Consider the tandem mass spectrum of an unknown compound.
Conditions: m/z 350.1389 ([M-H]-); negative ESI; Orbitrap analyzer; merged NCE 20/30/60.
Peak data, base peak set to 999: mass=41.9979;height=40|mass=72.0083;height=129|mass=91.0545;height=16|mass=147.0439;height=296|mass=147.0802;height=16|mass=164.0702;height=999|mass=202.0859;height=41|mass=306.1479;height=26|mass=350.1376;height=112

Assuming [M-H]-, what neutral mass results? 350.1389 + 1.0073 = 351.1462 Da.
Against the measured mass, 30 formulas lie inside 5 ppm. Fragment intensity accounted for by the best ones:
C16H22ClN5O2 -0.1 ppm, 100%
C15H22N5O3P +0.4 ppm, 100%
C11H19F2N7O4 -1.4 ppm, 100%
C21H21NO4 -2.5 ppm, 100%
C14H21N7O2S -4.5 ppm, 100%
Equal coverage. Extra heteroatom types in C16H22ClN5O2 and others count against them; C21H21NO4 stands (-2.5 ppm, RDBE 12).
Reading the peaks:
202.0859 C12H12NO2-, loss of C9H8O2
164.0702 C9H10NO2-, loss of C12H10O2
147.0439 C9H7O2-, loss of C12H13NO2
72.0083 C2H2NO2-, loss of C19H18O2
41.9979 CNO-, loss of C20H20O3; cyanate
Annotation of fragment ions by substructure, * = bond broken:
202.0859 *NC(=O)Cc1coc2cc(C)c(C)cc12
164.0702 *NC(Cc1ccccc1)C(=O)O
147.0439 *C(Cc1ccccc1)C(=O)O
72.0083 *NC(*)C(=O)O
Final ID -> Cc1cc2occ(CC(=O)NC(Cc3ccccc3)C(=O)O)c2cc1C | C21H21NO4
The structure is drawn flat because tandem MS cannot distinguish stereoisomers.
